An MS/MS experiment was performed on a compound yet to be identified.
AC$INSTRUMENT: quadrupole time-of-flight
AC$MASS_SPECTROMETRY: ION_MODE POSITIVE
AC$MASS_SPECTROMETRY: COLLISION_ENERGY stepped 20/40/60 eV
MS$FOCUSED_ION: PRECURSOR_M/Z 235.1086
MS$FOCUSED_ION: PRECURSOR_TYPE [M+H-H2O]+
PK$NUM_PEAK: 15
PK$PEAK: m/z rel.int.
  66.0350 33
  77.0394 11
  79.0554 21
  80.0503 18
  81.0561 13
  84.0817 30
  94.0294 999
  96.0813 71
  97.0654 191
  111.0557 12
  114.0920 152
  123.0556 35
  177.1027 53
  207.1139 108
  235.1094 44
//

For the [M+H-H2O]+ case the neutral comes to 235.1086 + 17.0033 = 252.1119 Da.
Note: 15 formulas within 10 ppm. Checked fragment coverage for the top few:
C9H17FN2O5 -1.0 ppm, 36%
C12H16N2O4 +3.5 ppm, 99%
C7H17ClN6O2 +6.9 ppm, 39%
C9H20N2O4S -9.9 ppm, 30%
With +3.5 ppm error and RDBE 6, C12H16N2O4 fits the fragments better than the alternatives.
Assign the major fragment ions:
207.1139 C11H15N2O2+, loss of carbon monoxide (CO)
114.0920 C6H12NO+, loss of C6H3NO2
97.0654 C6H9O+, loss of C6H6N2O2
96.0813 C6H10N+, loss of C6H5NO3
94.0294 C5H4NO+, loss of C7H11NO2
Structural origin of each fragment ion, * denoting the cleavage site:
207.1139 *C1(CNC(=O)c2ccc[nH]2)CCOCC1
114.0920 *NCC1(*)CCOCC1
97.0654 *CC1(*)CCOCC1
94.0294 *C(=O)c1ccc[nH]1
Structure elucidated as O=C(NCC1(C(=O)O)CCOCC1)c1ccc[nH]1; its formula is C12H16N2O4.
